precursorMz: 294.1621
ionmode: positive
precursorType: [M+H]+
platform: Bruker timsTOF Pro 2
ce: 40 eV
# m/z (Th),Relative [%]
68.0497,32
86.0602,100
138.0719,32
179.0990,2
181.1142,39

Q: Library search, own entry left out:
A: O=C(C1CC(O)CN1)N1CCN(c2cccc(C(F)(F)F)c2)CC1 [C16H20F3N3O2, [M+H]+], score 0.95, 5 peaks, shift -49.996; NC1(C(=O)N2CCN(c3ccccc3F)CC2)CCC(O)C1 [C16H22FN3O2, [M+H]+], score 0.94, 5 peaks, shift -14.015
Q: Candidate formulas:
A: C13H25FNO3P (-2.7 ppm), C15H20FN3O2 (+3.0 ppm), C10H20F5N3O (+7.4 ppm), C12H24FN3O2S (-8.5 ppm), C10H23N5O3S (+9.1 ppm); 15 CHNOPSFCl formulas within 10 ppm
Q: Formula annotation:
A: C15H20FN3O2
Q: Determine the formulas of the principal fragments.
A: 181.1142 C10H14FN2+; 138.0719 C8H9FN+; 86.0602 C4H8NO+; 68.0497 C4H6N+
Q: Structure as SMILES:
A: O=C(C1CC(O)CN1)N1CCN(c2ccccc2F)CC1
